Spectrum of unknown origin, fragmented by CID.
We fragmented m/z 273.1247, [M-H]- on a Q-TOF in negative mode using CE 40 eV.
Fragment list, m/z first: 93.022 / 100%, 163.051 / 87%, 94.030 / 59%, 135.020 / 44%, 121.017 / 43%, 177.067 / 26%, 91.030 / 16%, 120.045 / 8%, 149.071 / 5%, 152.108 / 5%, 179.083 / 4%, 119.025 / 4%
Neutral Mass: 274.1317
Fragments: 163.051 C8H7N2O2-, 94.030 C5H4NO-, 93.022 C5H3NO-
Formula: C15H18N2O3
Rdbe: 8
Smiles: Cc1ccc(CN(C(=O)c2ccc(O)nc2)C(C)C)o1
Name: 6-hydroxy-N-[(5-methylfuran-2-yl)methyl]-N-(propan-2-yl)pyridine-3-carboxamide
